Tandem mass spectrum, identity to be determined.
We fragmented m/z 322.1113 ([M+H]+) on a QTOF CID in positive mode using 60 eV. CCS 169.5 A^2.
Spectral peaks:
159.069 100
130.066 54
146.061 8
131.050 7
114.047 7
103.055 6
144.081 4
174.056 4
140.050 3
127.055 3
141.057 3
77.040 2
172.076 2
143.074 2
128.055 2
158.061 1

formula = C16H19NO4S
groups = phenol; aniline nitrogen; sulfonamide; benzene ring
smiles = O=S(=O)(CC1CCCCO1)Nc1cccc2cccc(O)c12
name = N-(8-hydroxynaphthalen-1-yl)-1-(oxan-2-yl)methanesulfonamide
